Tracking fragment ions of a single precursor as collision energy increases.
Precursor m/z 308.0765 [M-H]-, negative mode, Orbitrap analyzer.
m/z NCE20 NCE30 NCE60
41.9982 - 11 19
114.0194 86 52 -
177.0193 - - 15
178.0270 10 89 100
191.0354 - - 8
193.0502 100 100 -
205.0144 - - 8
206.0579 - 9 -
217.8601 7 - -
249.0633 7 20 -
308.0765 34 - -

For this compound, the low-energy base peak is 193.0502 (C10H9O4-) and the high-energy base peak is 178.0270 (C9H6O4-).
Fragments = 249.0633 C12H11NO5-; 193.0502 C10H9O4-; 178.0270 C9H6O4-; 177.0193 C9H5O4-; 41.9982 CNO-
Formula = C14H15NO7
Smiles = COc1c(O)c(C)cc2oc(NC(C)C(=O)O)c(O)c(=O)c12
